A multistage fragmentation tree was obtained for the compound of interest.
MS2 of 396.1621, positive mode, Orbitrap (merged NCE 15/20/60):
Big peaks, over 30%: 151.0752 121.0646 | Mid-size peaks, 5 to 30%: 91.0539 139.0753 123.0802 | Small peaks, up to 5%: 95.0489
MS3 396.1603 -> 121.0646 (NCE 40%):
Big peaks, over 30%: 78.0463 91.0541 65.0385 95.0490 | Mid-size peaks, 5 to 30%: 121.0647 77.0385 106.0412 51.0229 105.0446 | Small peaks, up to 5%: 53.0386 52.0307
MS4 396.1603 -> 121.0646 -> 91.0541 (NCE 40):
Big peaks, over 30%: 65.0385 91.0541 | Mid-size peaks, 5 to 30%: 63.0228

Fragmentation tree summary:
C23H23FNO4+ -(C15H14FNO3)-> C8H9O+ -(CH2O)-> C7H7+
- Precursor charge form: [M+H]+
- Suggest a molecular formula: C23H22FNO4
- What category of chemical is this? Diphenylethers
- Elucidated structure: c1cccc(Oc2ccc(F)cc2N(Cc2cc(OC)ccc2OC)C(C)=O)c1
